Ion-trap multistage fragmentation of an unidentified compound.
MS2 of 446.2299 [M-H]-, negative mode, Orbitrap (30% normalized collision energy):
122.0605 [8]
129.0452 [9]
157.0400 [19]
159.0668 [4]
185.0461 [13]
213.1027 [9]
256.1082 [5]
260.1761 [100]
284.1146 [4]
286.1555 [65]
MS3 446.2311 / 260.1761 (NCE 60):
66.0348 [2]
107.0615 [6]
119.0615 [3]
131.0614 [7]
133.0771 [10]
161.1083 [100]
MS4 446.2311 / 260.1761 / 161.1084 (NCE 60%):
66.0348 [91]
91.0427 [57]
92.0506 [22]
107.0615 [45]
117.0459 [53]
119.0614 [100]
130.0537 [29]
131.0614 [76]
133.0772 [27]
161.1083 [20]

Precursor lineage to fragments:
C24H28N7O2-, minus C9H6N4O gives C15H22N3O-, minus C5H9NO gives C10H13N2-
{"formula": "C24H29N7O2", "smiles": "c1ccc(NC(=O)C(CCC)NC(=O)Cc2ccc(-n3cnnn3)cc2)cc1N1CCCC1"}
